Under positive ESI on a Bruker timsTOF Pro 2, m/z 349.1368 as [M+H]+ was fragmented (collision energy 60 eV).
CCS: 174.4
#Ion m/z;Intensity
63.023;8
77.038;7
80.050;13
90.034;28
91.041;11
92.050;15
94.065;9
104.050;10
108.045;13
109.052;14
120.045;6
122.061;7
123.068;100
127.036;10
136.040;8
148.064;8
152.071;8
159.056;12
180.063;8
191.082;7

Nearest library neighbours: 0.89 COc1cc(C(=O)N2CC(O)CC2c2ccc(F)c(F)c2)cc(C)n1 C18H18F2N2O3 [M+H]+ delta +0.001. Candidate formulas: C18H18F2N2O3 (+2.8 ppm), C12H20F4N2O5 (-3.8 ppm), C19H25O2PS (-5.1 ppm), C10H26ClN4O5P (-9.8 ppm); 84 CHNOPSFCl formulas within 10 ppm. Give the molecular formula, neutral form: C18H18F2N2O3. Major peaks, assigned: 123.068 C7H9NO+; 109.052 C6H7NO+; 108.045 C6H6NO+; 92.050 C6H6N+; 90.034 C6H4N+. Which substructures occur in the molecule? amide; alcohol; methoxy; benzene ring; pyridine; pyrrolidine; aryl fluoride. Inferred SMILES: COc1cc(C(=O)N2CC(O)CC2c2cc(F)ccc2F)cc(C)n1.
